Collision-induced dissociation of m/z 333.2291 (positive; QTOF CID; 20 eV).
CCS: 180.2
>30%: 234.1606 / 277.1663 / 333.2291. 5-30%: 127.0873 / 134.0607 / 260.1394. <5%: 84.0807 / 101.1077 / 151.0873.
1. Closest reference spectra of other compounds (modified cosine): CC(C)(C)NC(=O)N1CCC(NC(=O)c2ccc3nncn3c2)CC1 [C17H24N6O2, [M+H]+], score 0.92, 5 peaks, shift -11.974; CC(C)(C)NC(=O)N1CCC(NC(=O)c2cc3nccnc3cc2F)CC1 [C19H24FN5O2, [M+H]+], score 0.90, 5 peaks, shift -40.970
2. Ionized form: [M+H]+
3. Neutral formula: C18H28N4O2
4. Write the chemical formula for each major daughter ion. 277.1663 C14H21N4O2+, 260.1394 C14H18N3O2+, 234.1606 C13H20N3O+, 134.0607 C8H8NO+, 127.0873 C6H11N2O+
5. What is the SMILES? Cc1ccc(CC(=O)NC2CCN(C(=O)NC(C)(C)C)CC2)cn1
